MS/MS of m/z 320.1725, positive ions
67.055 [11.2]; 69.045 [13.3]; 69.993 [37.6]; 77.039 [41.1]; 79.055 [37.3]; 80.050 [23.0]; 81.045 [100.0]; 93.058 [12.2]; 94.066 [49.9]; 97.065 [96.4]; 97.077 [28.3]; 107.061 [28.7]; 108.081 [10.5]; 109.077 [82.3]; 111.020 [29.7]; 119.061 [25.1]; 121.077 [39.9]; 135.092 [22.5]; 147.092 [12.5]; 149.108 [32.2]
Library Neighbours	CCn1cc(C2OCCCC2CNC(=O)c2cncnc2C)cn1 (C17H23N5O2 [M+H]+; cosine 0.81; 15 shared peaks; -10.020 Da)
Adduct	[M+H]+
Formula	C15H21N5O3
Fragments	109.077 C6H9N2+; 97.065 C6H9O+; 81.045 C4H5N2+
Groups	amide, pyrazole
Smiles	CCn1cc(C2OCCCC2CNC(=O)c2nonc2C)cn1
Instrument	Bruker timsTOF Pro 2
Collision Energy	60 eV
Ccs	178.1
